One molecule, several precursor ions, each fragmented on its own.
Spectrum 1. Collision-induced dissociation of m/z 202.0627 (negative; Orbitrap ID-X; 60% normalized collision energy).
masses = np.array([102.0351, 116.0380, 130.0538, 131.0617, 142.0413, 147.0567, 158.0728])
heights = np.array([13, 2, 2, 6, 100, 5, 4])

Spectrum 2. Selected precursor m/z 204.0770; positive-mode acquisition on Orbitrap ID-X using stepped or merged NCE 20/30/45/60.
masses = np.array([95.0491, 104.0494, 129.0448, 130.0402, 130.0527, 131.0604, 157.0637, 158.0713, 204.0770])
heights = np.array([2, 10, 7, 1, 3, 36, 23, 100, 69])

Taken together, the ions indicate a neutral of 203.0700 from 202.0627 as [M-H]-, 203.0697 from 204.0770 as [M+H]+.
Q: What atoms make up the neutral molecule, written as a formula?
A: C10H9N3O2
Q: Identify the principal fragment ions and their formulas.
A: from the [M+H]+ precursor, 158.0713 C9H8N3+; 157.0637 C9H7N3+; 131.0604 C8H7N2+; 130.0527 C8H6N2+; 129.0448 C8H5N2+
Q: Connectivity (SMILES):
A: O=C(O)CNc1ncnc2ccccc12
